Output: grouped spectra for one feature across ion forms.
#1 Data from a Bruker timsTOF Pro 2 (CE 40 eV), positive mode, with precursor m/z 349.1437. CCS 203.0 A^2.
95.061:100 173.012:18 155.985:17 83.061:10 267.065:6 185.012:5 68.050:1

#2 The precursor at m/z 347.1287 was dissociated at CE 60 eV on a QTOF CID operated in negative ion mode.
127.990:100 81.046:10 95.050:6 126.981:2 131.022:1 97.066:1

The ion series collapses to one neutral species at 348.1364 from 349.1437 as [M+H]+, 348.1360 from 347.1287 as [M-H]-.
Best-fit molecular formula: C17H21ClN4O2
Fragment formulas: from the [M-H]- precursor, 127.990 C5H3ClNO-, 81.046 C4H5N2-
Resolved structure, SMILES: Cc1[nH]ncc1CNC(=O)c1cnc(OC2CCCCC2)c(Cl)c1
